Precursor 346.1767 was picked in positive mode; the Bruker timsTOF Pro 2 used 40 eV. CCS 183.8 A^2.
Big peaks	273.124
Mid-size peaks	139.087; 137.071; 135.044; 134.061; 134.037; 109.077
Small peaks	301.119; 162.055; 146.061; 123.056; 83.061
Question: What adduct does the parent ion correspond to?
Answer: [M+H]+
Question: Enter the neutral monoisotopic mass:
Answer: 345.1689
Question: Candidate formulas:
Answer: C18H23N3O4 (+1.6 ppm), C10H28ClN7O2S (-5.6 ppm), C15H27N3O4S (-8.1 ppm); 47 CHNOPSFCl formulas within 10 ppm
Question: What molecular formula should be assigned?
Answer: C18H23N3O4
Question: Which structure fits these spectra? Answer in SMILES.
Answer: CCNC(=O)c1cccc(C)c1OCc1nnc(C2CCCOC2)o1
